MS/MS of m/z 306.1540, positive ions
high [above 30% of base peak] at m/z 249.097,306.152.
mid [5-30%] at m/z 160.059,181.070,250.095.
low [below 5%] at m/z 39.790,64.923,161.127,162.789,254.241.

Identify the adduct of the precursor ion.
[M+H]+
Candidate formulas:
C12H18F3N5O (+1.2 ppm), C10H23N7S2 (+3.6 ppm), C14H19N5O3 (-6.8 ppm); 20 CHNOPSFCl formulas within 10 ppm
Q: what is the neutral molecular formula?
C12H18F3N5O
What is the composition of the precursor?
C12H19F3N5O+
Determine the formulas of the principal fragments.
249.097 C9H12F3N4O+; 181.070 C5H8F3N4+; 160.059 C7H8F2NO+
Key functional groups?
amide; secondary amine; pyrrolidine; trifluoromethyl
Candidate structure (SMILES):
CCC1NCCC1C(=O)NCC(n1cncn1)C(F)(F)F
Instrument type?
Bruker timsTOF Pro 2
Collision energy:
20 eV
CCS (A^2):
190.4
